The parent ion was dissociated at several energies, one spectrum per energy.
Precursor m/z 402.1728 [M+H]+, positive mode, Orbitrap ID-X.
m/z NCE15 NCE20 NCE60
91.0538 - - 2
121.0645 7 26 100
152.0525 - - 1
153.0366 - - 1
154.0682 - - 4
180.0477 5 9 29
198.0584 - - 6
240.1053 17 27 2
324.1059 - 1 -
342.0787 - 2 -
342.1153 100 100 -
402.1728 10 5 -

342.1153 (C19H20NO3S+) dominates at low energy and 121.0645 (C8H9O+) at high energy.
Question: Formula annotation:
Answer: C22H27NO4S
Question: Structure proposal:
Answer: CCCOC(=O)c1c(NC(=O)CCc2ccc(OC)cc2)sc2c1CCCC2
Question: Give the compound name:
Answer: propyl 2-{[3-(4-methoxyphenyl)propanoyl]amino}-4,5,6,7-tetrahydro-1-benzothiophene-3-carboxylate
